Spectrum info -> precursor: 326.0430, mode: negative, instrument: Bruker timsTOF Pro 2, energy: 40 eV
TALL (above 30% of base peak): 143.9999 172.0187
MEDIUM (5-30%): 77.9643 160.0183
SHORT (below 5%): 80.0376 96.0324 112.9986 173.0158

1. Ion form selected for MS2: [M-H]-
2. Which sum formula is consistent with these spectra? C10H12F3N3O4S
3. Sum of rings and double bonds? 5
4. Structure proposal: [nH]1ncc(S(=O)(=O)N2CC(C(=O)O)C(C(F)(F)F)C2)c1C
